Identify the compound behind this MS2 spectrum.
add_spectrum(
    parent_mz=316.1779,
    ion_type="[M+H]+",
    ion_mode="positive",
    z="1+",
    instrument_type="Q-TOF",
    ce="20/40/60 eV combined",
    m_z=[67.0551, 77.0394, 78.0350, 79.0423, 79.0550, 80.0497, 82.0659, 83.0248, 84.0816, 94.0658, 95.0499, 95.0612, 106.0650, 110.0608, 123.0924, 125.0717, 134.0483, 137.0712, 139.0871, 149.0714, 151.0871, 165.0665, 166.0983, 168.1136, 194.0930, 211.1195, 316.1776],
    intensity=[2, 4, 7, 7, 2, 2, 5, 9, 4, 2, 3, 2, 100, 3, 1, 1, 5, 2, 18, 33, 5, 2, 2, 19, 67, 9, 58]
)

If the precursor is [M+H]+, then M = 316.1779 - 1.0073 = 315.1706 Da.
Formula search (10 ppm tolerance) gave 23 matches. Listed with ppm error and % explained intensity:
C13H22FN5O3 -0.1 ppm, 100%
C14H26N3O3P -1.8 ppm, 100%
C16H21N5O2 +3.5 ppm, 100%
Rather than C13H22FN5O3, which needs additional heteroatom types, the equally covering C16H21N5O2 is selected (+3.5 ppm, RDBE 9).
Breaking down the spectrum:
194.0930 C9H12N3O2+, loss of C7H10N2
168.1136 C8H14N3O+, loss of C8H8N2O
149.0714 C8H9N2O+, loss of C8H13N3O
139.0871 C7H11N2O+, loss of C9H11N3O
106.0650 C7H8N+, loss of C9H14N4O2
Likely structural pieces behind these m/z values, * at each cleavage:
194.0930 *C(=O)N1CCCC(c2nc(C)no2)C1
168.1136 *N1CCCC(c2nc(C)no2)C1
149.0714 *C(=O)NC(C)c1cccnc1
106.0650 *C(C)c1cccnc1
We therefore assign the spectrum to Cc1noc(C2CCCN(C(=O)NC(C)c3cccnc3)C2)n1, a compound of formula C16H21N5O2.
